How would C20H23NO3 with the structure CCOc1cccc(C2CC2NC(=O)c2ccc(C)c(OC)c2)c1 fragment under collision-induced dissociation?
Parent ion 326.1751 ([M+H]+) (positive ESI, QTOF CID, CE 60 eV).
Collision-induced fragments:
| m/z | rel. int. | ion |
|---|---|---|
| 65.0391 | 5 | C5H5+ |
| 77.0390 | 35 | C6H5+ |
| 79.0543 | 9 | C6H7+ |
| 91.0550 | 100 | C7H7+ |
| 93.0707 | 3 | C7H9+ |
| 103.0547 | 9 | C8H7+ |
| 105.0343 | 10 | C7H5O+ |
| 105.0708 | 30 | C8H9+ |
| 106.0422 | 16 | C7H6O+ |
| 115.0553 | 8 | C9H7+ |
| 121.0658 | 17 | C8H9O+ |
| 133.0658 | 21 | C9H9O+ |
| 149.0611 | 13 | C9H9O2+ |
